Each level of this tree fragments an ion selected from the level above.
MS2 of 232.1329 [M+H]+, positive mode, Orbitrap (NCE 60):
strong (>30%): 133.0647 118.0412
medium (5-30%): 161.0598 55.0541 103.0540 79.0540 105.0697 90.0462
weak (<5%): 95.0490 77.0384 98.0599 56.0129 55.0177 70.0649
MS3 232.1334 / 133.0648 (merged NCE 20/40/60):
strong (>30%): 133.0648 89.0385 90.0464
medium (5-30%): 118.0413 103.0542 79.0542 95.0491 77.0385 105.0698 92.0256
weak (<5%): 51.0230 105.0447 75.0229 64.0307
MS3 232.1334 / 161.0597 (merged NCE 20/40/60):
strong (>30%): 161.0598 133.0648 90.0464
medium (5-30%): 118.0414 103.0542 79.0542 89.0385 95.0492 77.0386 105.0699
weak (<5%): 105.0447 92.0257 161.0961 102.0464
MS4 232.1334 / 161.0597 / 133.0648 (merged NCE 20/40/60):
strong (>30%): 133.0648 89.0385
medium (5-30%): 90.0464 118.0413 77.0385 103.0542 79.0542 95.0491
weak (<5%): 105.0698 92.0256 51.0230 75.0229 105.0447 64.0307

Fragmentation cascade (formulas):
C14H18NO2+, minus C5H9NO gives C9H9O+
C14H18NO2+, minus C4H9N gives C10H9O2+, minus CO gives C9H9O+
formula	C14H17NO2
class	Phenylpropanoids and polyketides > Cinnamic acids and derivatives
np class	Alkaloids > Lysine alkaloids > Piperidine alkaloids
name	Piperlotine A
smiles	COc1ccc(C=CC(=O)N2CCCC2)cc1
